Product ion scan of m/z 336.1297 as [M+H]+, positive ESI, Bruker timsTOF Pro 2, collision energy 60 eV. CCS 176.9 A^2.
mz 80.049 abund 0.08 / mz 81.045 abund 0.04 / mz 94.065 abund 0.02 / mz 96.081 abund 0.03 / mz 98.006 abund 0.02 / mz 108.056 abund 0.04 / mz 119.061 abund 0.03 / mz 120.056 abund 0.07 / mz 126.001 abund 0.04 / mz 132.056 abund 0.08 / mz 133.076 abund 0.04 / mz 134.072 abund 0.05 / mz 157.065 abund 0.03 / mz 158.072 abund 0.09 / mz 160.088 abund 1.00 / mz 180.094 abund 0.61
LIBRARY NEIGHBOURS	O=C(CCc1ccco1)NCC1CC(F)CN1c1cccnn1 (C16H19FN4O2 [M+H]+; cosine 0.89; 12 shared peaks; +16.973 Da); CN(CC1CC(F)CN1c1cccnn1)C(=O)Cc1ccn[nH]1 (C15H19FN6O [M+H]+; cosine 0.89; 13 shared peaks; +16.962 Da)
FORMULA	C15H18FN5OS
FRAGMENTS	180.094 C9H11FN3+, 134.072 C7H8N3+, 80.049 C5H6N+
SMILES	c1(N2CC(F)CC2CN(C)C(=O)Nc2ccsc2)cccnn1
